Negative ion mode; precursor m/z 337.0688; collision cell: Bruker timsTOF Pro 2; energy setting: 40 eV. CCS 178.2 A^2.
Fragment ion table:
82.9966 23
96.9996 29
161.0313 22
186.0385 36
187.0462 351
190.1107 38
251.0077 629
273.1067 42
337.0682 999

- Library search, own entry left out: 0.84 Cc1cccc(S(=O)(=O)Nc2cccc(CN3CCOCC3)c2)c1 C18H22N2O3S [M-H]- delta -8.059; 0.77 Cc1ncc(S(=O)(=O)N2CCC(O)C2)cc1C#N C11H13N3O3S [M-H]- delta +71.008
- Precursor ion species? [M-H]-
- Assigned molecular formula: C15H18N2O3S2
- Peak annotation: 251.0077 C11H9NO2S2-; 190.1107 C11H14N2O-
- Give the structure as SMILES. O=S(=O)(Nc1cccc(CN2CCOCC2)c1)c1cccs1
- Identified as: N-{3-[(morpholin-4-yl)methyl]phenyl}thiophene-2-sulfonamide
